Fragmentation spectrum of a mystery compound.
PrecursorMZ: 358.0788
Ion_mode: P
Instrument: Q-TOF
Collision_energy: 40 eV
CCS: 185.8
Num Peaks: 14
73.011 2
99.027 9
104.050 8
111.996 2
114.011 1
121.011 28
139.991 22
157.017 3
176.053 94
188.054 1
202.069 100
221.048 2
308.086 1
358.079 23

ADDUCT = [M+H]+
FORMULA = C18H16ClN3OS
NAME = 3-chloro-N-[1-(4-methyl-2-phenyl-1,3-thiazol-5-yl)ethyl]pyridine-4-carboxamide
SMILES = Cc1nc(-c2ccccc2)sc1C(C)NC(=O)c1ccncc1Cl
